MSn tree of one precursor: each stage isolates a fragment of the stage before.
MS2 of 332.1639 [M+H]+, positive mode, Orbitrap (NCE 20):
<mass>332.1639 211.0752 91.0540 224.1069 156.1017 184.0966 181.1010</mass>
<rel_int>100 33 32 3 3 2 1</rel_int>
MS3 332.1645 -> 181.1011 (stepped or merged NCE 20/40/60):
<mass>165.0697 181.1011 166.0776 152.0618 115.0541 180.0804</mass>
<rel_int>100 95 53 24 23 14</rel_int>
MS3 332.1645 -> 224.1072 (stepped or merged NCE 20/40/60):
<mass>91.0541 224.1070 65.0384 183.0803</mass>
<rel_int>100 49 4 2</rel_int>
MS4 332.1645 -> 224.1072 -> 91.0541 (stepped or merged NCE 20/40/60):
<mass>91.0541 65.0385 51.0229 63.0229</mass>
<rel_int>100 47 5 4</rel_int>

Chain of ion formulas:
C22H22NO2+ -(C7H8O)-> C15H14NO+ -(C8H7NO)-> C7H7+
Q: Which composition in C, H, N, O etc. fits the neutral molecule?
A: C22H21NO2
Q: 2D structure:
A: CN(Cc1ccccc1)C(=O)c1ccc(OCc2ccccc2)cc1
